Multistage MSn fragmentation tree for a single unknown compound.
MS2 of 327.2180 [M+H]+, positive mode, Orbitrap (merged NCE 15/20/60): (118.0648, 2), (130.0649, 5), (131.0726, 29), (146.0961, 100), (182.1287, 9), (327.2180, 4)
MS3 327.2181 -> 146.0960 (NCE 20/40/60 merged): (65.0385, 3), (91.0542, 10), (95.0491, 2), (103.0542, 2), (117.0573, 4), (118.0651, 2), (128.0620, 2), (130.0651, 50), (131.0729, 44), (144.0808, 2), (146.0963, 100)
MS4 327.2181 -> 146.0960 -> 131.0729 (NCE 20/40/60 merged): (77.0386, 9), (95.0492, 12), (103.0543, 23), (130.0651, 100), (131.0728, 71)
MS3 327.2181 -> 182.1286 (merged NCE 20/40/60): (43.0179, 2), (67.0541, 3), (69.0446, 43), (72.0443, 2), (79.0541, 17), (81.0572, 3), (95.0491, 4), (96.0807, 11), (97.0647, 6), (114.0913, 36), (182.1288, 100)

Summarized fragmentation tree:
C19H27N4O+ -(C9H15N3O)-> C10H12N+ -(CH3)-> C9H9N+
C19H27N4O+ -(C10H11N)-> C9H16N3O+
Formula	C19H26N4O
Smiles	OC1CC(Cn2ccnc2)CC1NCc1cccc2c1NCCC2
